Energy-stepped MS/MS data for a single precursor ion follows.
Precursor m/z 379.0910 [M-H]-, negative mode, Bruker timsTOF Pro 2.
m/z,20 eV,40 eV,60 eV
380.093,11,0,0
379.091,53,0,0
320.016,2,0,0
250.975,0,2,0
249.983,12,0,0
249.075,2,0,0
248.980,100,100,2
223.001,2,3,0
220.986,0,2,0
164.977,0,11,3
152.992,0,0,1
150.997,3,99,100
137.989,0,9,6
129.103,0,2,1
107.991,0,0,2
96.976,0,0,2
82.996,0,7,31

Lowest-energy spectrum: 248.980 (C10H5N2O2S2-) on top. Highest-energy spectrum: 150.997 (C6H3N2OS-) on top.
Top-ranked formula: C16H20N4O3S2
Predicted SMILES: CCCNC(=O)CN(C)C(=O)Cc1csc(NC(=O)c2cccs2)n1
